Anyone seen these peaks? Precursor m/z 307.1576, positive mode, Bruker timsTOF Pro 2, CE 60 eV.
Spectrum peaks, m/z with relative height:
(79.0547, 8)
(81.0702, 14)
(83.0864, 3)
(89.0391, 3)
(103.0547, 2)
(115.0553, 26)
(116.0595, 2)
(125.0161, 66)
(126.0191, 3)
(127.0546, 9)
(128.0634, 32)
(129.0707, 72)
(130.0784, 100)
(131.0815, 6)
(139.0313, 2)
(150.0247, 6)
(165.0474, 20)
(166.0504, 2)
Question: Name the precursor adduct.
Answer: [M+H]+
Question: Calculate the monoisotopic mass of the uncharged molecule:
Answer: 306.1499
Question: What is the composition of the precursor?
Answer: C17H24ClN2O+
Question: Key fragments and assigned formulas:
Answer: 165.0474 C10H10Cl+, 130.0784 C10H10+, 129.0707 C10H9+, 128.0634 C10H8+, 127.0546 C10H7+, 125.0161 C7H6Cl+, 115.0553 C9H7+, 81.0702 C6H9+
Question: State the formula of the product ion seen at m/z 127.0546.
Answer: C10H7+
Question: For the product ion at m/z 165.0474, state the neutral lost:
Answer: C7H14N2O
Question: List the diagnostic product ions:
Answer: 125.0161 = chlorobenzyl
Question: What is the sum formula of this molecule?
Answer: C17H23ClN2O
Question: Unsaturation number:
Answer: 7
Question: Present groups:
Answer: amide; primary amine; benzene ring; pyrrolidine; aryl chloride
Question: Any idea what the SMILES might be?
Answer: C1(C(=O)N2CCCC2c2ccccc2Cl)CCCC(N)C1
